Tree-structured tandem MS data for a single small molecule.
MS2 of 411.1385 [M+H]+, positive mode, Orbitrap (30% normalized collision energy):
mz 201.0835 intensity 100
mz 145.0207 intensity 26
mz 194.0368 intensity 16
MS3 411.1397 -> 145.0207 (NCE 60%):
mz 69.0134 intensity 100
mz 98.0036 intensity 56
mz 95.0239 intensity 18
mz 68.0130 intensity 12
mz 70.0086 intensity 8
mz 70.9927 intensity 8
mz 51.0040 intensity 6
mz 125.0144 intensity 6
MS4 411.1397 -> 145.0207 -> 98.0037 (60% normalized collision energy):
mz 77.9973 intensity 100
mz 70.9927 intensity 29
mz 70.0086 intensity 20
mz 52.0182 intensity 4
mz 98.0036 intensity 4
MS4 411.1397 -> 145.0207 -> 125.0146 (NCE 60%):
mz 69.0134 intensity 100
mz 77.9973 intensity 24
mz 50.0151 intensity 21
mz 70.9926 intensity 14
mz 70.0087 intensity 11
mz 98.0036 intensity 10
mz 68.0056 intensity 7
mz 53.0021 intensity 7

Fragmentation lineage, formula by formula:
C19H22ClF2N4O2+ -(C14H19ClN2O)-> C5H3F2N2O+ -(CH2FN)-> C4HFNO+
C19H22ClF2N4O2+ -(C14H19ClN2O)-> C5H3F2N2O+ -(FH)-> C5H2FN2O+
Give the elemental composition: C19H21ClF2N4O2
Putative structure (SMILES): N1(c2ccc(Cl)cc2)CCC(NC(=O)c2cnn(CC(C)C)c2C(F)F)C1=O
Which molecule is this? N-[1-(4-chlorophenyl)-2-oxopyrrolidin-3-yl]-5-(difluoromethyl)-1-(2-methylpropyl)-1H-pyrazole-4-carboxamide
